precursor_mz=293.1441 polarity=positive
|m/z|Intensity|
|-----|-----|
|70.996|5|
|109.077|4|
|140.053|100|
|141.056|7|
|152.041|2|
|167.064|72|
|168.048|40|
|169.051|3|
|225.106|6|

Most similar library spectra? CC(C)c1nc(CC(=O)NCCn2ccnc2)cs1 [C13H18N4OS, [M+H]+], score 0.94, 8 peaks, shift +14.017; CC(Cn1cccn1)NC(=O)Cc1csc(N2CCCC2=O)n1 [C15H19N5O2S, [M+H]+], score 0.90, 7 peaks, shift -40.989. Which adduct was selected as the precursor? [M+H]+. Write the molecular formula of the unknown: C14H20N4OS. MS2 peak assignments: 168.048 C8H10NOS+, 167.064 C8H11N2S+, 140.053 C7H10NS+. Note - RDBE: 7. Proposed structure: CC(Cn1cccn1)NC(=O)Cc1csc(C(C)C)n1. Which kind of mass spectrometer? Bruker timsTOF Pro 2. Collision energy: 40 eV. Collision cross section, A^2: 167.9.
